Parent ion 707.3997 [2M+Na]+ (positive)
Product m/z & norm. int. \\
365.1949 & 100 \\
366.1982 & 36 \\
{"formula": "C19H26N4O2", "fragments": "365.1949 C19H26N4NaO2+", "instrument": "Bruker timsTOF Pro 2", "collision_energy": "40 eV", "ccs": "259.2"}
